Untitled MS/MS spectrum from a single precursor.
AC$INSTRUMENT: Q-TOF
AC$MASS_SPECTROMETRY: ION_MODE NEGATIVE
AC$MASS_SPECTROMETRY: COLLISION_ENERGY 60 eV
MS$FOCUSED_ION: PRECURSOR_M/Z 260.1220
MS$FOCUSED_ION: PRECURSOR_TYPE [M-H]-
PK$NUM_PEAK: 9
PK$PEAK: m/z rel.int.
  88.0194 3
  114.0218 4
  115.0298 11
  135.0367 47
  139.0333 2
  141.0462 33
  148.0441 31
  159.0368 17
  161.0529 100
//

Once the [M-H]- adduct is accounted for, M = 260.1220 + 1.0073 = 261.1293 Da.
Within 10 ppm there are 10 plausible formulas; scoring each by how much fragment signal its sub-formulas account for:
C12H21FNO2P -0.4 ppm, 46%
C13H21ClFNO -1.1 ppm, 48%
C14H19N3S -2.7 ppm, 22%
C16H20ClN +3.3 ppm, 2%
C14H16FN3O +5.9 ppm, 99%
The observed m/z 115.0298 matches C7H3N2-, which is contained in C14H16FN3O and absent from C13H21ClFNO.
The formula C14H16FN3O best accounts for the observed fragments, at +5.9 ppm and RDBE 8.
Fragment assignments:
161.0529 C9H6FN2-, loss of C5H9NO
148.0441 C8H5FN2-, loss of C6H10NO
141.0462 C9H5N2-, loss of C5H10FNO
135.0367 C7H4FN2-, loss of C7H11NO
115.0298 C7H3N2-, loss of C7H12FNO
114.0218 C7H2N2-, loss of C7H13FNO
Each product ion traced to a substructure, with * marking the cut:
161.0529 *CCc1nc2c(F)cccc2[nH]1
148.0441 *Cc1nc2c(F)cccc2[nH]1
141.0462 *CCc1nc2c(*)cccc2[nH]1
135.0367 *c1nc2c(F)cccc2[nH]1
Candidate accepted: O=C(CCc1nc2c(F)cccc2[nH]1)N1CCCC1, C14H16FN3O.
